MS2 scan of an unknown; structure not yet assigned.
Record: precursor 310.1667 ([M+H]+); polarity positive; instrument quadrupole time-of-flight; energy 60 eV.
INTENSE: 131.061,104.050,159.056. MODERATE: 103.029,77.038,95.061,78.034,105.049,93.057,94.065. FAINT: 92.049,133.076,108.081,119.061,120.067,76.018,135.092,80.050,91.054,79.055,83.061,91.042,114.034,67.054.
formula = C17H19N5O
smiles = Cc1cccc2nc(C(=O)N3CCCC3c3cnn(C)c3)cn12
